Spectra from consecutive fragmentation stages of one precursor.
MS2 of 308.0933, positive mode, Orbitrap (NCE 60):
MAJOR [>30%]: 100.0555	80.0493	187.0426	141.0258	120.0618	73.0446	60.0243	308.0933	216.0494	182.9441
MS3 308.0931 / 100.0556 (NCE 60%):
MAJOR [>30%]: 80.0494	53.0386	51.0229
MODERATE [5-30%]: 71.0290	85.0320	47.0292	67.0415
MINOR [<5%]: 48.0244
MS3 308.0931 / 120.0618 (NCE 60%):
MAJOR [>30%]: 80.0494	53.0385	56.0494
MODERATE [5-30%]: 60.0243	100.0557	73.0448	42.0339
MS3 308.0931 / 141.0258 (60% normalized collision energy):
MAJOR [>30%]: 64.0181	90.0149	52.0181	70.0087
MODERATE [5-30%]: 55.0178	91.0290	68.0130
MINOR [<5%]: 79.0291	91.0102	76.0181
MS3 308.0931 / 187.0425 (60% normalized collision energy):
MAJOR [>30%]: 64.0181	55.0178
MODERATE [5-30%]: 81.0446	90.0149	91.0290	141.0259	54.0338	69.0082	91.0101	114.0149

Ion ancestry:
C11H11F5N5+, minus C6H4F4N4 gives C5H7FN+
C11H11F5N5+, minus C6H3F3N4 gives C5H8F2N+
Precursor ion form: [M+H]+. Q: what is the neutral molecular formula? C11H10F5N5. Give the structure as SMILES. FC1(F)CCN(c2ccc3nnc(C(F)(F)F)n3n2)CC1.
